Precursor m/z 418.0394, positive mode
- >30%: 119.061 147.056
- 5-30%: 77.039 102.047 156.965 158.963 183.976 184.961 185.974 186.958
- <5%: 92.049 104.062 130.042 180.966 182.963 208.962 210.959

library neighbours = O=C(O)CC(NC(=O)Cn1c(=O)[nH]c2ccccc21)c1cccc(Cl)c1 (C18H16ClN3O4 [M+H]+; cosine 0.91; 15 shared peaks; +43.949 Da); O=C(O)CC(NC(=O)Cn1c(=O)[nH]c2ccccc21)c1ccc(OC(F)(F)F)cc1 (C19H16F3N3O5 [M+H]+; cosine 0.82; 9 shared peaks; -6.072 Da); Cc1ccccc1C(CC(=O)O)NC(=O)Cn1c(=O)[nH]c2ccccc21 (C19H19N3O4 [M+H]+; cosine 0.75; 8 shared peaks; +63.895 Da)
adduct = [M+H]+
neutral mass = 417.0324
formula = C18H16BrN3O4
precursor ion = C18H17BrN3O4+
diagnostic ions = 77.039 = phenyl
smiles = O=C(O)CC(NC(=O)Cn1c(=O)[nH]c2ccccc21)c1ccc(Br)cc1
name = 3-(4-bromophenyl)-3-[2-(2-oxo-2,3-dihydro-1H-1,3-benzodiazol-1-yl)acetamido]propanoic acid
instrument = Bruker timsTOF Pro 2
collision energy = 60 eV
ccs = 193.2
